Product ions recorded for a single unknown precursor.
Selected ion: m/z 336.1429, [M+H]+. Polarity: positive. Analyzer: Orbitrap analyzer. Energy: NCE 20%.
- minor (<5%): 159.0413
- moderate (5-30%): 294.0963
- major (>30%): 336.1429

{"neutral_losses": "C3H6 (propene) to 294.0963", "formula": "C16H16F3N5", "smiles": "CC(C)n1cnc2c(NCc3cccc(C(F)(F)F)c3)ncnc21", "name": "Longdaysin"}
